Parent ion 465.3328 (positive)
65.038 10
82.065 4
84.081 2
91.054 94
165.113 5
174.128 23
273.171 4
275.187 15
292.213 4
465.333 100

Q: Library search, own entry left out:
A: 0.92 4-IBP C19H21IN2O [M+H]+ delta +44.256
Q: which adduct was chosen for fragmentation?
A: [M+H]+
Q: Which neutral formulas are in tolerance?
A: C26H50ClFOS (+0.1 ppm), C32H42F2 (+0.1 ppm), C19H44N8O3S (-0.4 ppm), C27H40N6O (-1.8 ppm); 25 CHNOPSFCl formulas within 5 ppm
Q: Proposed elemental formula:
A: C27H40N6O
Q: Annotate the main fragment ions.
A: 275.187 C15H23N4O+; 174.128 C12H16N+; 165.113 C8H13N4+; 91.054 C7H7+; 65.038 C5H5+
Q: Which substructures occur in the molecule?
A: amide, tertiary amine, benzene ring, piperidine, pyrimidine
Q: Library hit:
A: N-(1-benzylpiperidin-4-yl)-3-{1-[6-(propylamino)pyrimidin-4-yl]piperidin-4-yl}propanamide
Q: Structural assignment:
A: CCCNc1cc(N2CCC(CCC(=O)NC3CCN(Cc4ccccc4)CC3)CC2)ncn1
Q: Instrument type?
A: Orbitrap ID-X, MSn scans merged into one pseudo-MS2
Q: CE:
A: NCE 15/20/40/60 merged
